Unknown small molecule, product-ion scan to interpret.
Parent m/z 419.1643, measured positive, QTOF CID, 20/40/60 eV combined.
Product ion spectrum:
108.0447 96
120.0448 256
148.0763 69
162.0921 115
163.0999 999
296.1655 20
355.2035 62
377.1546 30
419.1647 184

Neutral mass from [M+H]+: 419.1643 - 1.0073 = 418.1570 Da.
formula_candidates=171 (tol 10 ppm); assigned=C21H26N2O5S; error=+1.9 ppm; rdbe=10
Given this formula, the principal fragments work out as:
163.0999 C10H13NO+, loss of C11H14NO4S
162.0921 C10H12NO+, loss of C11H15NO4S
148.0763 C9H10NO+, loss of C12H17NO4S
120.0448 C7H6NO+, loss of C14H21NO4S
108.0447 C6H6NO+, loss of C15H21NO4S
Rough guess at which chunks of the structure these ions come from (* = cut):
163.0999 *N1CC(C)(C)Oc2ccccc21
162.0921 *N1CC(C)(C)Oc2ccccc21
The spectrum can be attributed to N-(2-{3-[(2,2-dimethyl-3,4-dihydro-2H-1,4-benzoxazin-4-yl)sulfonyl]-4-methoxyphenyl}ethyl)acetamide, C21H26N2O5S, COc1ccc(CCNC(C)=O)cc1S(=O)(=O)N1CC(C)(C)Oc2ccccc21.
